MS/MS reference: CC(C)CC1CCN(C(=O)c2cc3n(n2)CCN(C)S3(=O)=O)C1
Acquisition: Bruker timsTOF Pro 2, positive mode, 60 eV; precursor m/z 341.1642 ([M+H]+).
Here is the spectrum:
68.980; 3 / 72.975; 3 / 96.975; 7 / 140.976; 3 <C4HN2O2S+> / 141.983; 2 <C4H2N2O2S+> /
142.992; 8 <C4H3N2O2S+> / 150.067; 4 <C7H8N3O+> / 156.971; 17 <C4HN2O3S+> / 214.029; 100
CCS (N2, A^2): 184.8
